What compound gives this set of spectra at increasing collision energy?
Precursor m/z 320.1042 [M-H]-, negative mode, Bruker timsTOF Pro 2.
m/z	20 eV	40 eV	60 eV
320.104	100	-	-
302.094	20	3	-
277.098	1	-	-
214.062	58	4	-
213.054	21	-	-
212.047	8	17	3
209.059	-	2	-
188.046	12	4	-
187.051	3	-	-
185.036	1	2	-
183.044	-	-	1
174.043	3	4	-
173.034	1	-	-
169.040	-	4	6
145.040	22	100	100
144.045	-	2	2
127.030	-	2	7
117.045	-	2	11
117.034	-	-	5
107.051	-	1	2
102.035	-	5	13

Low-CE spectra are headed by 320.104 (C18H14N3O3-); high-CE spectra are headed by 145.040 (C8H5N2O-).
{"fragments": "302.094 C18H12N3O2-, 214.062 C11H8N3O2-, 212.047 C11H6N3O2-, 188.046 C9H6N3O2-, 145.040 C8H5N2O-, 117.045 C7H5N2-", "formula": "C18H15N3O3", "smiles": "O=C(NC1COc2ccccc2C1)c1n[nH]c(=O)c2ccccc12", "name": "N-(3,4-dihydro-2H-1-benzopyran-3-yl)-4-oxo-3,4-dihydrophthalazine-1-carboxamide"}
